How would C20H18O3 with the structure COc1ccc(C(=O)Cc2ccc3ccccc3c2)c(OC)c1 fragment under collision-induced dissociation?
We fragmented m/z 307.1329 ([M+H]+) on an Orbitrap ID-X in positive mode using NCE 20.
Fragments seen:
141.0697 250
151.0752 55
165.0545 999
169.0648 46
274.0988 32
289.1224 24
307.1328 157
